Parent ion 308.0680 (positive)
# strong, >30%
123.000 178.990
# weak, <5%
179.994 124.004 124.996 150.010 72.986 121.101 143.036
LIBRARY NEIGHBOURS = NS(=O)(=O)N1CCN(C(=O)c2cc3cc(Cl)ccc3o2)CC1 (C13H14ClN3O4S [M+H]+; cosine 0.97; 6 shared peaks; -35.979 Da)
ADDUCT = [M+H]+
FORMULA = C15H14ClNO4
FRAGMENTS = 178.990 C9H4ClO2+, 123.000 C7H4Cl+
GROUPS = carboxylic acid; amide; benzene ring; furan; aryl chloride
SMILES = O=C(NC(C)(C(=O)O)C1CC1)c1oc2ccccc2c1Cl
INSTRUMENT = Bruker timsTOF Pro 2
COLLISION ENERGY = 60 eV
CCS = 165.6
